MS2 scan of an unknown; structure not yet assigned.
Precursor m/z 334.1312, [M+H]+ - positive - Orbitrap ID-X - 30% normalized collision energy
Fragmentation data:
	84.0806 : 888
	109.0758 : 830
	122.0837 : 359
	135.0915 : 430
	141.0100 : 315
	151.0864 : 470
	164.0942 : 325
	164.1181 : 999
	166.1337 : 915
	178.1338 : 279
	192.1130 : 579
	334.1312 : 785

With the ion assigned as [M+H]+, the free molecule has mass 334.1312 - 1.0073 = 333.1239.
Taking C17H20ClN3O2 from the 27 candidates at 5 ppm (-1.4 ppm error, RDBE 9).
So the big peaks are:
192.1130 C10H14N3O+, loss of C7H7ClO
166.1337 C9H16N3+, loss of C8H5ClO2
164.1181 C9H14N3+, loss of C8H7ClO2
135.0915 C8H11N2+, loss of C9H10ClNO2
122.0837 C7H10N2+, loss of C10H11ClNO2
109.0758 C6H9N2+, loss of C11H12ClNO2
84.0806 C5H10N+, loss of C12H11ClN2O2; tetrahydropyridinium (piperidine type)
Assign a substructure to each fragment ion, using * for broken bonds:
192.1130 *C(=O)N1CCC(c2cnn(C)c2)CC1
166.1337 *N1CCC(c2cnn(C)c2)CC1
164.1181 *N1CCC(c2cnn(C)c2)CC1
84.0806 *C1CCN(*)CC1
Result: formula C17H20ClN3O2, SMILES Cn1cc(C2CCN(C(=O)COc3ccccc3Cl)CC2)cn1
